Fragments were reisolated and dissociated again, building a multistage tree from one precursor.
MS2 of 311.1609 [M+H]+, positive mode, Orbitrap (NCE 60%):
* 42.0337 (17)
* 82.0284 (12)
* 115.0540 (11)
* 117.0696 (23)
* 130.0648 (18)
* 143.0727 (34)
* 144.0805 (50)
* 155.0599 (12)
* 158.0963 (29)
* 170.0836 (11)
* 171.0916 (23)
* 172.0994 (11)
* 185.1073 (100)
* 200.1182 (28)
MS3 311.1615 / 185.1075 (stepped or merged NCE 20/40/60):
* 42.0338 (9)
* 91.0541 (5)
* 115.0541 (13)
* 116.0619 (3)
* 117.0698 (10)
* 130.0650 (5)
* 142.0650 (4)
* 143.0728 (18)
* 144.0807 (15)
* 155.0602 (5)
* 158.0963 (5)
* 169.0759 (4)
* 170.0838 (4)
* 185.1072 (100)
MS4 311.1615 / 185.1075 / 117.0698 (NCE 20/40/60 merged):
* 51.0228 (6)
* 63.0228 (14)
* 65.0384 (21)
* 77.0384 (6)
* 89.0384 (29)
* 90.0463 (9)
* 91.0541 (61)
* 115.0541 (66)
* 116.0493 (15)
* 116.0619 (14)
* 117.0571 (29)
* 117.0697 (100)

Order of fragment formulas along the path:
C16H19N6O+, minus C4H6N4O gives C12H13N2+
{"formula": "C16H18N6O", "smiles": "Cn1cc(-c2ccc(CCNC(=O)c3cn(C)nn3)cc2)cn1"}
